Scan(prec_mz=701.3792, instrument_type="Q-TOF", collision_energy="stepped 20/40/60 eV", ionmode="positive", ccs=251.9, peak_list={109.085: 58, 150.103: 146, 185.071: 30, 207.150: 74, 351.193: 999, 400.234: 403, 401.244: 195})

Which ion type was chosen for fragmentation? [2M+H]+
Determine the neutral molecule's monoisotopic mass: 350.1855
Assigned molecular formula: C19H22N6O
Give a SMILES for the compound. C1(N)CN(C(=O)c2cc(Cc3ccccc3)n[nH]2)CC1c1cncn1C
